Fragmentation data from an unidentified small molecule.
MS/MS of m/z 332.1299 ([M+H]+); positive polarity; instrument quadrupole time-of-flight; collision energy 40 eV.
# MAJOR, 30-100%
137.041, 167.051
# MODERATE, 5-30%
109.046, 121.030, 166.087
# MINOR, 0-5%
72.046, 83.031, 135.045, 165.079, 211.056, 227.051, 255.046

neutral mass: 331.1220
formula: C18H18FNO4
rdbe: 10
smiles: COC(=O)c1cc(F)ccc1COc1ccc(C(=O)N(C)C)cc1
